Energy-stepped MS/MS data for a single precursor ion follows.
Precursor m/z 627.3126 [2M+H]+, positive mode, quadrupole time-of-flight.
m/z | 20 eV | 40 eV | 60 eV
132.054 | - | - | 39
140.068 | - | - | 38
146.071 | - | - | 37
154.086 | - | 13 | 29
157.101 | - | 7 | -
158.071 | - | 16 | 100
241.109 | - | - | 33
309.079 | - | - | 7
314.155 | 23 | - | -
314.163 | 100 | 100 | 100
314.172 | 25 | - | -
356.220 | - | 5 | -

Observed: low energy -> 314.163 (C16H20N5O2+) base peak; high energy -> 158.071 (C9H8N3+) base peak.
Note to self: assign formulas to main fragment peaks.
314.163 C16H20N5O2+, 241.109 C13H13N4O+, 158.071 C9H8N3+, 154.086 C8H12NO2+, 146.071 C8H8N3+, 132.054 C7H6N3+
Which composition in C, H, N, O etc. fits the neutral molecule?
C16H19N5O2
Any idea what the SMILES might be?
CN(C)C(=O)C1CC(=O)N(C2CN(c3ccncc3C#N)C2)C1
